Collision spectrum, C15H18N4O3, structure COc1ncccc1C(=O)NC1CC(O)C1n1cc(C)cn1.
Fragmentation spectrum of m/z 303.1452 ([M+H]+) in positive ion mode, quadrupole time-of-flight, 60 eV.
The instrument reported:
m/z	abundance (%)	Ion
78.0349	100	C5H4N+
136.0403	68	C7H6NO2+
108.0452	25	C6H6NO+
80.0507	21	C5H6N+
106.0295	15	C6H4NO+
83.0614	5	C4H7N2+
93.0217	5
CCS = 169.2
